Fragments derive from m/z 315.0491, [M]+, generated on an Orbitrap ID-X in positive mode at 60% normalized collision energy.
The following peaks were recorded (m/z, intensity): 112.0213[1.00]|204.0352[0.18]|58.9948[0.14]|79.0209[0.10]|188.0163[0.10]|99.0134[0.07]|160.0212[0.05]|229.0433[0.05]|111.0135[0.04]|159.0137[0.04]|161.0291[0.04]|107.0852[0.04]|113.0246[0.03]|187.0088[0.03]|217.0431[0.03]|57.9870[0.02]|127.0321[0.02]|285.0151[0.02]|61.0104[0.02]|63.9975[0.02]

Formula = C15H13N3OS2
Smiles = O=C(NCCc1nccs1)c1cnc2c(S)cccc2c1
